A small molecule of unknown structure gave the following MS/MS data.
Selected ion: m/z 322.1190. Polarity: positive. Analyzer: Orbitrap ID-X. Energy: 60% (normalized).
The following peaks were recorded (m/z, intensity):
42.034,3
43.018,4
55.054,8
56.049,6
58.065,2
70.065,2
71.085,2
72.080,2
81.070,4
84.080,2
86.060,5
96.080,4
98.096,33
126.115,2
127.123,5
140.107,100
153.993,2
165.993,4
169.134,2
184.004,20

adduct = [M+H]+
formula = C13H18F3N3OS
smiles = CC(=O)N1CCN(Cc2ncc(C(F)(F)F)s2)C(C)(C)C1
